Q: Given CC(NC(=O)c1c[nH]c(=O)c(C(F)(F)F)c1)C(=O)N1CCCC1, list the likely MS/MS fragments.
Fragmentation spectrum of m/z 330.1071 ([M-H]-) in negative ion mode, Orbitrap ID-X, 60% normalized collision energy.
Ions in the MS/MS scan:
231.0378=308
211.0321=53 [C9H5F2N2O2-]
203.0070=49 [C7H2F3N2O2-]
189.0035=87
188.0321=292
187.0116=87
177.0041=79
171.0196=74 [C9H3N2O2-]
168.0260=328
162.0165=1000
161.0087=442
148.0198=245
142.0103=179
139.0107=42 [C6HF2N2-]
70.9957=45
41.9981=526 [CNO-]
